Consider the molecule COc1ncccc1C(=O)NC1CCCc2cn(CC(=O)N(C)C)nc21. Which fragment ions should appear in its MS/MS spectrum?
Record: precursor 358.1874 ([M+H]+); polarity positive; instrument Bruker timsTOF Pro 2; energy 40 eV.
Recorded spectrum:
m/z 86.060 144 C4H8NO+; 133.076 755 C8H9N2+; 135.092 76 C8H11N2+; 136.040 33 C7H6NO2+; 161.072 34 C9H9N2O+; 206.129 999 C11H16N3O+.
Ion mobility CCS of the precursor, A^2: 187.7
